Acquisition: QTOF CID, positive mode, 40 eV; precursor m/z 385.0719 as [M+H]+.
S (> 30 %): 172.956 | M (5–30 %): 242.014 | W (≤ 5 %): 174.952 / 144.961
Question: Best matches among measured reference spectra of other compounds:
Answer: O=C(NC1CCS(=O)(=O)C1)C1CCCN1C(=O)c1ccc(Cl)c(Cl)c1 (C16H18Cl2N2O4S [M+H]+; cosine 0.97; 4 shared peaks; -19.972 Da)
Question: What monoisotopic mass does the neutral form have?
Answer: 384.0644
Question: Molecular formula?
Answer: C17H18Cl2N2O4
Question: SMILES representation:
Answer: O=C(NCC1(C(=O)O)CC1)C1CCCN1C(=O)c1cc(Cl)cc(Cl)c1
Question: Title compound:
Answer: 1-({[1-(3,5-dichlorobenzoyl)pyrrolidin-2-yl]formamido}methyl)cyclopropane-1-carboxylic acid
